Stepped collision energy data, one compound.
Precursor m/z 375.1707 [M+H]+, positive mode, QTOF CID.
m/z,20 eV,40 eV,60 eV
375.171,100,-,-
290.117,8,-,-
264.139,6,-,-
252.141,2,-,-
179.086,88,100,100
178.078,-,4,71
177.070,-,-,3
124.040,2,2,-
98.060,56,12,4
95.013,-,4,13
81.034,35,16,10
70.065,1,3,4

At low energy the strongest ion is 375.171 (C23H23N2O3+), but at high energy 179.086 (C14H11+) outgrows it.
1. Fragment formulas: 179.086 C14H11+, 178.078 C14H10+, 98.060 C5H8NO+, 95.013 C5H3O2+, 81.034 C5H5O+
2. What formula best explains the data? C23H22N2O3
3. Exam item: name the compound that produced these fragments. N-({4'-[(2-oxopyrrolidin-1-yl)methyl]-[1,1'-biphenyl]-2-yl}methyl)furan-3-carboxamide
4. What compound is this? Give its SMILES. O=C(NCc1ccccc1-c1ccc(CN2CCCC2=O)cc1)c1ccoc1
